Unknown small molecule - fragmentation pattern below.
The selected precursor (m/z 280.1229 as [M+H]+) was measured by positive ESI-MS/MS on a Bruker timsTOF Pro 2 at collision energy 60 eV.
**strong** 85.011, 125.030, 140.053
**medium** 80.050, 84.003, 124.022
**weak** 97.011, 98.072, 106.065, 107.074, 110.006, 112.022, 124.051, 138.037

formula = C12H17N5OS
name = 3-[1-(2-ethyl-1,3-thiazol-4-yl)ethyl]-1-(1-methyl-1H-pyrazol-4-yl)urea
smiles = n1(C)cc(NC(=O)NC(C)c2csc(CC)n2)cn1
